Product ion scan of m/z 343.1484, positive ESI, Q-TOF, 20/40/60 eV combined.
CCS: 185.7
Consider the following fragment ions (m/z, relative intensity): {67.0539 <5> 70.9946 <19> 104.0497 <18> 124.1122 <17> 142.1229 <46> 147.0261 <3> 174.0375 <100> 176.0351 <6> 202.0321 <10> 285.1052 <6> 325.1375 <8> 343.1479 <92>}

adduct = [M+H]+
fragments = 174.0375 C10H8NS+; 142.1229 C8H16NO+; 104.0497 C7H6N+
formula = C19H22N2O2S
rdbe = 10
smiles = O=C(Cc1csc(-c2ccccc2)n1)N(CC1CC(O)C1)C1CC1
name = N-cyclopropyl-N-[(3-hydroxycyclobutyl)methyl]-2-(2-phenyl-1,3-thiazol-4-yl)acetamide
